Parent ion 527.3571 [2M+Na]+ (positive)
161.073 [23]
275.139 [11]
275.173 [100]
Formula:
C14H24N2O2
Q: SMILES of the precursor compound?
CCCN(C(=O)C1CC(=O)N(C(C)C)C1)C1CC1
What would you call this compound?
N-cyclopropyl-5-oxo-1-(propan-2-yl)-N-propylpyrrolidine-3-carboxamide
MS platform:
Bruker timsTOF Pro 2
Collision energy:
60 eV
CCS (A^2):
230.1
